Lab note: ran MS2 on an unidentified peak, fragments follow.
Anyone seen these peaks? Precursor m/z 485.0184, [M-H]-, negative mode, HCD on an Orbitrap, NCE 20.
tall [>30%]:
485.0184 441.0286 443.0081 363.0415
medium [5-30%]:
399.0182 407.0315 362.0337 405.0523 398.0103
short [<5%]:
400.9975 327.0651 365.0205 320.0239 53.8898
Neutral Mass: 486.0273
Neutral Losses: C2H2O (ketene) to 443.0081, CO2 (carbon dioxide) to 441.0286
Formula: C24H16Cl2O7
Rdbe: 16
Smiles: CC(=O)Oc1cc2c(cc1Cl)C(c1ccccc1C(=O)O)c1cc(Cl)c(OC(C)=O)cc1O2
